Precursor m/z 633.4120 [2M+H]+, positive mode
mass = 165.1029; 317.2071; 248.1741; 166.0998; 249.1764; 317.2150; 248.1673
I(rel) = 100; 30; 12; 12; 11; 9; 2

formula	C16H24N6O
smiles	n1c(C(C)(C)C)c(C(=O)N2CCCC(n3ccnn3)C2)cn1C
instrument	Bruker timsTOF Pro 2
collision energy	40 eV
ccs	246.2
